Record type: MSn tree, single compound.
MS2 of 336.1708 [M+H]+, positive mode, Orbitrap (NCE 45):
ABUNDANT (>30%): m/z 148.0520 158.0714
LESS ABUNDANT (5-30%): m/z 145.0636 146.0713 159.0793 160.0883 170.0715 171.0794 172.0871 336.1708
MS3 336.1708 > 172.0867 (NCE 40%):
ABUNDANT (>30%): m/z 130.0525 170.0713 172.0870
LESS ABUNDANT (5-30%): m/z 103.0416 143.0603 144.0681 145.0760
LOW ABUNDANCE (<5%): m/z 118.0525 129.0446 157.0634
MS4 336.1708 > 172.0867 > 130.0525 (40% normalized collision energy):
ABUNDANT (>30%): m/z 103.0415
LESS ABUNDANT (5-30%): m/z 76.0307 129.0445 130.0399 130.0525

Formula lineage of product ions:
C20H22N3O2+ -(C10H12O2)-> C10H10N3+ -(C2H4N)-> C8H6N2+
Provide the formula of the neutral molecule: C20H21N3O2
Structure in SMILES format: COc1cccc(C2CCN(c3ncnc4ccccc34)C2)c1OC
